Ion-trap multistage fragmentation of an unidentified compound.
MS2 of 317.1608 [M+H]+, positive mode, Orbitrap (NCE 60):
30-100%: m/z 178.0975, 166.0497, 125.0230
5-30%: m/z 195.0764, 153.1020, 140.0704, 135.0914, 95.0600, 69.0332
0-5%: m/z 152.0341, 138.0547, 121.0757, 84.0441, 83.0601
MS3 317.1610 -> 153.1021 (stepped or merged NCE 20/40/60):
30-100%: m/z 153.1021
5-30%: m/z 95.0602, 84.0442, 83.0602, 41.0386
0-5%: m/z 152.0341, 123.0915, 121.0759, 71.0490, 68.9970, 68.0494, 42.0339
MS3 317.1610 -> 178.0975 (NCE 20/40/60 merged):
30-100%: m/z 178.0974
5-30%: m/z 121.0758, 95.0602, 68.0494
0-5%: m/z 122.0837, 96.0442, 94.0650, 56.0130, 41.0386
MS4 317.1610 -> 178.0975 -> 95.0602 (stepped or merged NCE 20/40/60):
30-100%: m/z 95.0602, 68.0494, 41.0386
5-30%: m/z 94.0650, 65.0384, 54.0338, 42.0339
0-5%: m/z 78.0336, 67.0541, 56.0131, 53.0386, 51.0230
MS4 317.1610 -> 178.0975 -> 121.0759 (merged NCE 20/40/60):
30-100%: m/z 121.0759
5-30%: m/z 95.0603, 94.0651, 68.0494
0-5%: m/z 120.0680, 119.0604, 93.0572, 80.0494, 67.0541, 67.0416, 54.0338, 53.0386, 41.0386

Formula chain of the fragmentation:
C16H21N4O3+ -(C8H8N2O2)-> C8H13N2O+
C16H21N4O3+ -(C7H9NO2)-> C9H12N3O+ -(C4H5NO)-> C5H7N2+
C16H21N4O3+ -(C7H9NO2)-> C9H12N3O+ -(C2H3NO)-> C7H9N2+
Molecular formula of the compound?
C16H20N4O3
Canonical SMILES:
c1c(C)cnn1CC1CN(C(=O)c2cn(C)c(=O)cc2OC)C1
